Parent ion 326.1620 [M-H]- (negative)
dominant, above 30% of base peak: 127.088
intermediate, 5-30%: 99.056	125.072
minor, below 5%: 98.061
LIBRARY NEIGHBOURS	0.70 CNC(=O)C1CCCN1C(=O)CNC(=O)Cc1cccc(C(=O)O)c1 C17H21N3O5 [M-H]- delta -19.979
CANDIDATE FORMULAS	C17H21N5O2 (-0.8 ppm), C12H24F3N5S (-3.6 ppm), C14H27F2NO3S (+4.0 ppm), C14H22FN5O3 (-4.3 ppm); 27 CHNOPSFCl formulas within 10 ppm
FORMULA	C17H21N5O2
SMILES	CN(Cc1cc(-c2ccccc2)[nH]n1)C(=O)C1CCCN1C(N)=O
INSTRUMENT	Bruker timsTOF Pro 2
COLLISION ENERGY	60 eV
CCS	192.5
